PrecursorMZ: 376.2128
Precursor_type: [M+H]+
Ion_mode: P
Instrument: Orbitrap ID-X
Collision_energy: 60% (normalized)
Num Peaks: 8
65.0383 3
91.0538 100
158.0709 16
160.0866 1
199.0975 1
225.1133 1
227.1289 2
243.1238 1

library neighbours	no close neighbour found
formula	C22H25N5O
fragments	158.0709 C9H8N3+, 91.0538 C7H7+
diagnostic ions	91.0538 = benzyl/tropylium
smiles	C1CCCN1c1nc(C(=O)N(C)Cc2ccccc2)nc2nc(C)cc(C)c12
name	N-BENZYL-N,5,7-TRIMETHYL-4-(PYRROLIDIN-1-YL)PYRIDO[2,3-D]PYRIMIDINE-2-CARBOXAMIDE
